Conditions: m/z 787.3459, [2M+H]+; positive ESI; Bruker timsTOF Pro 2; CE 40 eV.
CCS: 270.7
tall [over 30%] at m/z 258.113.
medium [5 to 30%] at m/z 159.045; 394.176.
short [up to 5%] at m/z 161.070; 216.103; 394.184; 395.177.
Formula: C22H23N3O4
Name: 4-{3-[1-(2H-chromen-3-yl)-N-ethylformamido]propanamido}benzamide
Smiles: CCN(CCC(=O)Nc1ccc(C(N)=O)cc1)C(=O)C1=Cc2ccccc2OC1
